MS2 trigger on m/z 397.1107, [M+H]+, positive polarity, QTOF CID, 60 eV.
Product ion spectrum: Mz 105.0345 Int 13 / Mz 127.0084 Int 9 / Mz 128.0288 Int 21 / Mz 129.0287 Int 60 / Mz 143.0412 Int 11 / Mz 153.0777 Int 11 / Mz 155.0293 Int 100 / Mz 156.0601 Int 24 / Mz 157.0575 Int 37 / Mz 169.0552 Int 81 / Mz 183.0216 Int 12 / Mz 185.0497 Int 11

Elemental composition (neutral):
C17H21ClN4O3S
Double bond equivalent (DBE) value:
9
Contained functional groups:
ester; methoxy; aniline nitrogen; thioether; benzene ring; morpholine; aryl chloride
What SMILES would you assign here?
c1(C(=O)OC)ccc(CSc2nnc(N3CCOCC3)n2CC)cc1Cl
